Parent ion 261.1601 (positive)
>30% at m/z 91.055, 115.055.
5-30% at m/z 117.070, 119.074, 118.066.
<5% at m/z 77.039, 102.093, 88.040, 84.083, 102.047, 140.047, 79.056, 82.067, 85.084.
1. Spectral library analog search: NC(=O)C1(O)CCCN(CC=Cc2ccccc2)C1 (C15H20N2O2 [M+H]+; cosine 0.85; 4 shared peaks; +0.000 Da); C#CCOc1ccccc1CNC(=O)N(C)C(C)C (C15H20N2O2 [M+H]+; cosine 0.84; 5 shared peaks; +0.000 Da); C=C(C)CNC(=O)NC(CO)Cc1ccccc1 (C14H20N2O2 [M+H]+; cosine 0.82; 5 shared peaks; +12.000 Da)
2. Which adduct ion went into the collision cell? [M+H]+
3. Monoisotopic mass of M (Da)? 260.1525
4. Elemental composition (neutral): C15H20N2O2
5. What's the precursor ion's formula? C15H21N2O2+
6. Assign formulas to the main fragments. 119.074 C8H9N+; 118.066 C8H8N+; 117.070 C9H9+; 115.055 C9H7+; 91.055 C7H7+
7. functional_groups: alcohol; urea; benzene ring
8. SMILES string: O=C(NC1CC1c1ccccc1)N(CCO)C1CC1
9. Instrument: Bruker timsTOF Pro 2
10. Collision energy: 60 eV
